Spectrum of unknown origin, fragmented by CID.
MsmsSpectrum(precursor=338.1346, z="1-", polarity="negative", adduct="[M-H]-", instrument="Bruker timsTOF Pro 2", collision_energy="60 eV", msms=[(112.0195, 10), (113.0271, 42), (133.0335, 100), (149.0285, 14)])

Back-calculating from [M-H]-, 338.1346 + 1.0073 yields a neutral mass of 339.1419 Da.
Elemental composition C16H22FN3O2S (+0.6 ppm, RDBE 7), picked from 48 formulas within 10 ppm.
Breaking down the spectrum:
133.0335 C5H9O2S-, loss of C11H12FN3
113.0271 C8H3N-, loss of C8H18FN2O2S
112.0195 C8H2N-, loss of C8H19FN2O2S
Solution: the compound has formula C16H22FN3O2S and SMILES CCN(C)CC1CCN(S(=O)(=O)c2c[nH]c3cccc(F)c23)C1.
